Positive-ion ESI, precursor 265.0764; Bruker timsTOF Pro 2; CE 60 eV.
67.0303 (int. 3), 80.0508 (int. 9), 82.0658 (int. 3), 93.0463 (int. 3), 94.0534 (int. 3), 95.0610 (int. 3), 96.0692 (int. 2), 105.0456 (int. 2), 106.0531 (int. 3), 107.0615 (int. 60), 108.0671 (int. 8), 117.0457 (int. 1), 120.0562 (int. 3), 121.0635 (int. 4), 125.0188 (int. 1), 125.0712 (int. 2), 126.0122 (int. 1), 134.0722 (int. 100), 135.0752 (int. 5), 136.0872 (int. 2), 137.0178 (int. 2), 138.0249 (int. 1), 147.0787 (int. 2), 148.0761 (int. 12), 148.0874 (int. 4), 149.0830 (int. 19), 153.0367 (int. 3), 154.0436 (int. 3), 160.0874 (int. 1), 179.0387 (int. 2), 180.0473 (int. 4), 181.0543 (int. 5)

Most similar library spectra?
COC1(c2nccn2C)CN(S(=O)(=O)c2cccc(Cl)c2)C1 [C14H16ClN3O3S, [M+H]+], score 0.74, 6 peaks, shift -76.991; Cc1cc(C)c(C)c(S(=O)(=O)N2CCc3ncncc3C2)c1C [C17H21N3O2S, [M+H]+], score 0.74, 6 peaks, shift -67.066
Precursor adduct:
[M+H]+
Which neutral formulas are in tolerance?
C8H13FN4O3S (-0.4 ppm), C11H18ClO3P (+3.5 ppm), C11H12N4O2S (+3.9 ppm), C6H13ClN8S (+7.1 ppm), C8H10F2N4O4 (+8.0 ppm); 32 CHNOPSFCl formulas within 10 ppm
Determine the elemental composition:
C11H12N4O2S
Note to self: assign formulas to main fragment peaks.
181.0543 C7H9N4S+, 149.0830 C7H9N4+
Write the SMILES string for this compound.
c1(SC2CCOC2=O)nc2nc(C)cc(C)n2n1
